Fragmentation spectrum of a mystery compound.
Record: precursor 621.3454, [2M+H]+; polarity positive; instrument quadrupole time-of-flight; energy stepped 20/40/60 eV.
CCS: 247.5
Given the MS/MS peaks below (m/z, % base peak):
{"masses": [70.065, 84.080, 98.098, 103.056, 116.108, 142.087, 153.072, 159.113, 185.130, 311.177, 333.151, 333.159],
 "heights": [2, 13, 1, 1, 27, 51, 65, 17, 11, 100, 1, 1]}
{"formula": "C16H23FN2O3", "smiles": "COc1cccc(F)c1C(C)NC(=O)N1CCC(OC)CC1"}
